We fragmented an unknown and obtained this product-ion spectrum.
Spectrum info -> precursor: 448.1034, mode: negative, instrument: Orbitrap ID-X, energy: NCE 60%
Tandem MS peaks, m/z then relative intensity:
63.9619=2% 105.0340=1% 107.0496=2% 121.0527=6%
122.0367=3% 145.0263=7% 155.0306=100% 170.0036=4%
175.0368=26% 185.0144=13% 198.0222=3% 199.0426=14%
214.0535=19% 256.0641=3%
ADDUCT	[M+HCOO]-
FORMULA	C18H20F3NO4S
SMILES	CCOc1ccc(S(=O)(=O)NCC(O)c2ccc(C(F)(F)F)cc2)cc1C
